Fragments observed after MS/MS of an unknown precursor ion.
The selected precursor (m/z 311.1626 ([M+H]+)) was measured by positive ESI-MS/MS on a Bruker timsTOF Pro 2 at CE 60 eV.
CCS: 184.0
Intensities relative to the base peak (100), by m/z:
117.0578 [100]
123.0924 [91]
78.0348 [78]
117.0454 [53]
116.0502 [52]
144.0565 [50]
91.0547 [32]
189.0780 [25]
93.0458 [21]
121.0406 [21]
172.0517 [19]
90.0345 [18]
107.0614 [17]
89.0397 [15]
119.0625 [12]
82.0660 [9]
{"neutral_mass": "310.1542", "precursor_ion": "C16H19N6O+", "formula": "C16H18N6O", "smiles": "Cc1n[nH]c(C)c1C(C)NC(=O)c1ccc(-n2cccn2)nc1"}
